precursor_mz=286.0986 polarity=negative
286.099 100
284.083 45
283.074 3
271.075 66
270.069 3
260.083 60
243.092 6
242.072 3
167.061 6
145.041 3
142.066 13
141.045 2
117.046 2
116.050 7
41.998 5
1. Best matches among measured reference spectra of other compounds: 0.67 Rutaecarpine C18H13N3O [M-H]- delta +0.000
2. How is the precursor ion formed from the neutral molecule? [M-H]-
3. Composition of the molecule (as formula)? C18H13N3O
4. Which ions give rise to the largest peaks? 271.075 C17H9N3O-; 260.083 C16H10N3O-; 242.072 C16H8N3-; 142.066 C10H8N-; 116.050 C8H6N-; 41.998 CNO-
5. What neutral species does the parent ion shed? C2H2 (acetylene) to 260.083
6. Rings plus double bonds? 14
7. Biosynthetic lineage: Alkaloids > Tryptophan alkaloids
8. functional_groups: benzene ring, pyridine, indole
9. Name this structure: Parvine
10. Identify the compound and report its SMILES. O=c1c2cnccc2cc2n1CCc1c-2[nH]c2ccccc12
11. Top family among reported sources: Rubiaceae
12. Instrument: Orbitrap ID-X
13. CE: NCE 60%
